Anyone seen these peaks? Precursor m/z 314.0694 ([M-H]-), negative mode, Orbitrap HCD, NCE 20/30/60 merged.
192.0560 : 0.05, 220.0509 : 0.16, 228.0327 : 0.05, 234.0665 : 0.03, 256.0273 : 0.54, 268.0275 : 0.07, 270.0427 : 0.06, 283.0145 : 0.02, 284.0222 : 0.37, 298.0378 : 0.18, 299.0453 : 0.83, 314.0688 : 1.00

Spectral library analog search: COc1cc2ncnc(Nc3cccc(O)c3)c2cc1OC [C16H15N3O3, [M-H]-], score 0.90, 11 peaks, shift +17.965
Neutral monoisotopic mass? 315.0775
Predicted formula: C16H14ClN3O2
What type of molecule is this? Diazanaphthalenes / Benzodiazines
State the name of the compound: Tyrphostin
Give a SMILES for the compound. c1ccc(Nc2ncnc3cc(OC)c(OC)cc23)cc1Cl
